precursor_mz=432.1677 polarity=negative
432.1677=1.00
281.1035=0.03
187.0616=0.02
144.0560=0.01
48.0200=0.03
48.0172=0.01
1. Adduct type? [M-H]-
2. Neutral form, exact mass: 433.1750
3. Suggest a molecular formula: C23H23N5O4
4. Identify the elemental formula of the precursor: C23H22N5O4-
5. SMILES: O=C(NCc1ccc2c(c1)OCO2)C1CCCN(C(=O)c2cc(-c3ccncc3)n[nH]2)C1
6. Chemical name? N-[(2H-1,3-BENZODIOXOL-5-YL)METHYL]-1-[5-(PYRIDIN-4-YL)-1H-PYRAZOLE-3-CARBONYL]PIPERIDINE-3-CARBOXAMIDE
7. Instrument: Orbitrap ID-X
8. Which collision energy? 20% (normalized)
